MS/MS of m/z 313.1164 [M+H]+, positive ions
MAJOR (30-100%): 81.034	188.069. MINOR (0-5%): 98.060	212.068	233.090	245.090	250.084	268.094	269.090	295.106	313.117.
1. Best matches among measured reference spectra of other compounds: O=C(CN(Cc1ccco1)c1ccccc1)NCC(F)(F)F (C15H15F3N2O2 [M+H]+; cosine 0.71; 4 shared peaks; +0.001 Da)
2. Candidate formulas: C15H15F3N2O2 (+1.8 ppm), C13H20N4OS2 (+4.1 ppm), C12H19F3N2O2S (-9.0 ppm); 52 CHNOPSFCl formulas within 10 ppm
3. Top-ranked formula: C15H15F3N2O2
4. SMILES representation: O=C(CNc1cccc(CC(F)(F)F)c1)NCc1ccco1
5. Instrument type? Bruker timsTOF Pro 2
6. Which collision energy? 20 eV
7. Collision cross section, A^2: 174.1
